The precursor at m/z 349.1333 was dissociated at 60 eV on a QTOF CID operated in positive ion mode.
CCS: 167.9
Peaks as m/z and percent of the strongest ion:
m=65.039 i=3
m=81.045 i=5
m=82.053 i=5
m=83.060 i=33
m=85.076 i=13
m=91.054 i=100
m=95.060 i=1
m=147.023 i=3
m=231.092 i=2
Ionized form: [M+H]+
Composition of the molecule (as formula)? C16H20N4O3S
Molecule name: 1-{4-[(1-methyl-1H-imidazol-4-yl)sulfonyl]piperazin-1-yl}-2-phenylethan-1-one
Suggested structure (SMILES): Cn1cnc(S(=O)(=O)N2CCN(C(=O)Cc3ccccc3)CC2)c1
